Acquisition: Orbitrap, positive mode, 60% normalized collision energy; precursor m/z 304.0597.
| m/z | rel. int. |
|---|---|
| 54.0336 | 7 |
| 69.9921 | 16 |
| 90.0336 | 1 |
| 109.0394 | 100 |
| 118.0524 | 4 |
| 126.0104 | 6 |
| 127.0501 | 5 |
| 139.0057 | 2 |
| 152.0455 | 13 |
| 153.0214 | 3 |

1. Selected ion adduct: [M+H]+
2. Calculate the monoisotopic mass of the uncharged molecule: 303.0523
3. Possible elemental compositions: C10H13N3O6S (-0.3 ppm), C13H10ClN5O2 (+0.4 ppm), C13H18ClNOS2 (+1.9 ppm), C12H18NO2PS2 (+2.5 ppm); 29 CHNOPSFCl formulas within 5 ppm
4. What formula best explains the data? C13H10ClN5O2
5. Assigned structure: c1cccc(-c2nnc(NC(=O)c3ccnn3C)o2)c1Cl
